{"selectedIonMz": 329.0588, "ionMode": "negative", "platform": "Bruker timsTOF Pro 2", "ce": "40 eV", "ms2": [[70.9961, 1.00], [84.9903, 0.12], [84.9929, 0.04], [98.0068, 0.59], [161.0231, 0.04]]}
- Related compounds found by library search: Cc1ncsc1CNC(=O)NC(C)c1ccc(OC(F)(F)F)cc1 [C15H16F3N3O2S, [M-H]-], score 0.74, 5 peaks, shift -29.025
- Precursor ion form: [M-H]-
- Anyone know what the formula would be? C14H13F3N2O2S
- Assign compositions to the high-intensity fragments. 98.0068 C4H4NS-; 84.9903 CF3O-
- Detected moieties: amide, benzene ring, thiazole, trifluoromethyl
- What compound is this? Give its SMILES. Cc1ncsc1C(=O)NC(C)c1ccc(OC(F)(F)F)cc1
